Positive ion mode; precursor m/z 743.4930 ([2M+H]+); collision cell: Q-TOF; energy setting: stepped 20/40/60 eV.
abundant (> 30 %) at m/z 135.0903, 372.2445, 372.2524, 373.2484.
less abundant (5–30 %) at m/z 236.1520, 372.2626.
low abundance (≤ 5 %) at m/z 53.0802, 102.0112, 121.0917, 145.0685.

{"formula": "C19H29N7O", "smiles": "CN(C)c1cc(N2CC(O)CC2CNCc2c3c(nn2C)CCC3)ncn1"}
